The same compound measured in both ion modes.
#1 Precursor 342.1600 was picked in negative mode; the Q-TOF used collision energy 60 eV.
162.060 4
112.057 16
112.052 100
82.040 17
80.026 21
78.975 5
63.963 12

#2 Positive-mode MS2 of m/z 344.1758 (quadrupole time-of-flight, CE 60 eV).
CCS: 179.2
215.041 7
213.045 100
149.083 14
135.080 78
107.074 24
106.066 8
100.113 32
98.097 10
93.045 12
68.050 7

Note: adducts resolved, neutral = 343.1673 from 342.1600 as [M-H]-, 343.1685 from 344.1758 as [M+H]+.
formula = C14H25N5O3S
fragments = from the [M+H]+ precursor, 213.045 C7H9N4O2S+, 149.083 C7H9N4+, 100.113 C6H14N+, 98.097 C6H12N+, 93.045 C5H5N2+
smiles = C1CCCCN(S(=O)(=O)NC2CCCn3nc(COC)nc32)C1
